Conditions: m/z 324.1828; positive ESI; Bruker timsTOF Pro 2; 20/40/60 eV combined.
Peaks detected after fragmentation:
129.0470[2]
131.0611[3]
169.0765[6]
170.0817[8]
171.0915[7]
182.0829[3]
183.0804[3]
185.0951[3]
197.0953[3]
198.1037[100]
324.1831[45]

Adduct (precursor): [M+H]+. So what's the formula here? C18H21N5O. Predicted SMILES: CCN(CCC#N)C(=O)CNc1ccc(-c2nccc(C)n2)cc1.
